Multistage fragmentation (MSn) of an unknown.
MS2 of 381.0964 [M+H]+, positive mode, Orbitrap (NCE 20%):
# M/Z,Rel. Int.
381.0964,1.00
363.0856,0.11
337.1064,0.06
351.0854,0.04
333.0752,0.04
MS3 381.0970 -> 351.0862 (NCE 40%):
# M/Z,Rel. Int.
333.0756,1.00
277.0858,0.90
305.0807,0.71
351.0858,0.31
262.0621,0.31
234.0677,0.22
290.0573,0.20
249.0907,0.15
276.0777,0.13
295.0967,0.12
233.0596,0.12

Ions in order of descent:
C21H17O7+ -(CH2O)-> C20H15O6+
Molecular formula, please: C21H16O7. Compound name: Diphyllin. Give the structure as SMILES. COc1cc2c(O)c3c(c(-c4ccc5c(c4)OCO5)c2cc1OC)C(=O)OC3.
